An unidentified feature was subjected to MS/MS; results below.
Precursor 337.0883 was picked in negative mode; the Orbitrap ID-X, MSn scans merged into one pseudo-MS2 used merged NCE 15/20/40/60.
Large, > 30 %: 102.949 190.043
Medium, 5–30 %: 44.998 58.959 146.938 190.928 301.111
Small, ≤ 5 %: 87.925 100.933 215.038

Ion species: [M+Cl]-
What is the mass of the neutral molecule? 302.1186
What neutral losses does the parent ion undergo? ClH (hydrogen chloride) to 301.111
Empirical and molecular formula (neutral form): C17H19ClN2O
Structural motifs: amide; benzene ring; aryl chloride
Candidate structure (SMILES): Cc1[nH]c(-c2ccc(Cl)cc2)cc1C(=O)NC1CCCC1
